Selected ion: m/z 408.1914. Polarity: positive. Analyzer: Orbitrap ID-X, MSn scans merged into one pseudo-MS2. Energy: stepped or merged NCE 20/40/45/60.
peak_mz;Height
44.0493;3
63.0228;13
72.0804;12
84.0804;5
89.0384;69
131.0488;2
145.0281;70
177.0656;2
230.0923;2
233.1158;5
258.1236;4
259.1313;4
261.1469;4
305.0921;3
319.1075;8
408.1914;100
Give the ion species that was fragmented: [M+H]+. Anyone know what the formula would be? C23H25N3O4. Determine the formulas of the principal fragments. 319.1075 C19H15N2O3+, 145.0281 C9H5O2+, 89.0384 C7H5+, 84.0804 C5H10N+, 72.0804 C4H10N+. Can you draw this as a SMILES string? CCN1CCN(c2ccc(C(=O)OC)cc2NC(=O)c2cc3ccccc3o2)CC1. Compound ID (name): methyl 3-[(1-benzofuran-2-ylcarbonyl)amino]-4-(4-ethylpiperazin-1-yl)benzoate.
